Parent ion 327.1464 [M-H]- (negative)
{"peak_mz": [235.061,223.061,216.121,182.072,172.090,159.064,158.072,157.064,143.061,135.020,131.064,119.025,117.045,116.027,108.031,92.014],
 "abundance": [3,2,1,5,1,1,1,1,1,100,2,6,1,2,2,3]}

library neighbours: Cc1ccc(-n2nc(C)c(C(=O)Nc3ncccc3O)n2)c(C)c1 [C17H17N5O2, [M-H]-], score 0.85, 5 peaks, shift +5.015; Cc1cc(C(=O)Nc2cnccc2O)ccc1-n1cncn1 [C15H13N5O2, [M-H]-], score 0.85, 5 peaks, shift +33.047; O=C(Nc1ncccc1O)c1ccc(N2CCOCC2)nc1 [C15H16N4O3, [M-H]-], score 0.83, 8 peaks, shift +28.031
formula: C17H20N4O3
fragments: 235.061 C13H7N4O-; 182.072 C11H8N3-; 135.020 C6H3N2O2-; 119.025 C6H3N2O-
smiles: CC1CN(c2ccc(C(=O)Nc3ncccc3O)cn2)CC(C)O1
instrument: Bruker timsTOF Pro 2
collision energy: 60 eV
ccs: 188.4
